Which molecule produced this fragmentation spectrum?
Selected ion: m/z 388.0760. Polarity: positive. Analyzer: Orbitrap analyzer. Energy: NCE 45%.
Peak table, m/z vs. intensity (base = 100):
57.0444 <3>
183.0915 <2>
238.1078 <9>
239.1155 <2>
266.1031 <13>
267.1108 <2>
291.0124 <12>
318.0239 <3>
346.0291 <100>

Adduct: [M+H]+
Formula: C17H18BrN5O
Smiles: Cc1nc(-c2cn3c(n2)-c2ccc(Br)cc2OCC3)n(C(C)C)n1
